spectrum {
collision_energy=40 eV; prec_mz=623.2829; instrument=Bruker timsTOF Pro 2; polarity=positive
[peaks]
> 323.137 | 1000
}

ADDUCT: [2M+Na]+
FORMULA: C17H20N2O3
PRECURSOR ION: C34H40N4NaO6+
FRAGMENTS: 323.137 C17H20N2NaO3+
